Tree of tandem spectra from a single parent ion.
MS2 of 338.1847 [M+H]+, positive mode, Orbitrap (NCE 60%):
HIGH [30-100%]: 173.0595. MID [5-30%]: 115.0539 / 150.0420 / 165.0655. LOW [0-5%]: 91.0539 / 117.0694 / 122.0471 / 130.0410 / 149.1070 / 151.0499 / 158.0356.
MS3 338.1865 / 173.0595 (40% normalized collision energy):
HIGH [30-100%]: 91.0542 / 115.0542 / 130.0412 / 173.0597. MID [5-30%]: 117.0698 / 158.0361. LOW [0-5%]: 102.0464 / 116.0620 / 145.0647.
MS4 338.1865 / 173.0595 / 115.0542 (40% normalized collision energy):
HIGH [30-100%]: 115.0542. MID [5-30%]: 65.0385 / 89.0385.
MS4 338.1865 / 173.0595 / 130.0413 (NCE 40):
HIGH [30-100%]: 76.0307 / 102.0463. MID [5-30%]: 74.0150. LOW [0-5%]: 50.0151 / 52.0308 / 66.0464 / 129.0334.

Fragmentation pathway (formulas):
C20H24N3O2+, minus C9H15N3 gives C11H9O2+, minus C2H2O2 gives C9H7+
C20H24N3O2+, minus C9H15N3 gives C11H9O2+, minus C2H3O gives C9H6O+
Elemental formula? C20H23N3O2
Structure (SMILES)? CCc1ccc2occ(C(=O)N3CCCC3c3cn(C)nc3C)c2c1
